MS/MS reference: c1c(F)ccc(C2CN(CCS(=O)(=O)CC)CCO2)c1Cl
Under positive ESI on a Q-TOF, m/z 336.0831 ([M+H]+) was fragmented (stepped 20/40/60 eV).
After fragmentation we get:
strong (>30%): 336.084 [C14H20ClFNO3S+]
medium (5-30%): 148.056 [C9H7FN+] 149.063 [C6H13O2S+] 162.072 [C10H9FN+] 164.079 176.087 [C11H11FN+] 184.031 [C9H8ClFN+] 212.064 [C11H12ClFN+]
